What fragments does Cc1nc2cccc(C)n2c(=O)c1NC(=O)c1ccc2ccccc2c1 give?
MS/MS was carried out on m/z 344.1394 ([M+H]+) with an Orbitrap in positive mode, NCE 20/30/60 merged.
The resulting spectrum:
s (above 30% of base peak): [147.091,344.139,155.049,326.129]
m (5-30%): [300.150,110.060,132.068,155.060]
